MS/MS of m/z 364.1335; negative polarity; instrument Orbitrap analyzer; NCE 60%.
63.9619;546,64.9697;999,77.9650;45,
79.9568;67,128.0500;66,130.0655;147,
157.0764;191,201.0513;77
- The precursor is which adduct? [M-H]-
- Neutral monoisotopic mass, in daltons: 365.1409
- What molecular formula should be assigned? C17H23N3O4S
- Structural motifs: carboxylic acid, sulfonamide, benzene ring, indole, piperidine
- Can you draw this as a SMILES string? CC1CCN(S(=O)(=O)NC(Cc2c[nH]c3ccccc23)C(=O)O)CC1
